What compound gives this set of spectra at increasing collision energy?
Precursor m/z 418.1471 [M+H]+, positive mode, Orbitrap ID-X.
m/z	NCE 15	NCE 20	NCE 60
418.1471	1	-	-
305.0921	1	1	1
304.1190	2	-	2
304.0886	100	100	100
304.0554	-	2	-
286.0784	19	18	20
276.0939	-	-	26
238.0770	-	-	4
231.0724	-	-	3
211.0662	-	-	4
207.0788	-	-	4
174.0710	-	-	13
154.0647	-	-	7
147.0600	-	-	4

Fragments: 286.0784 C15H10F2N3O+
Formula: C23H17F2N5O
Smiles: c1cc(C)ccc1-c1cc(C(F)F)n2ncc(C(=O)n3c(C)nc4ccccc43)c2n1
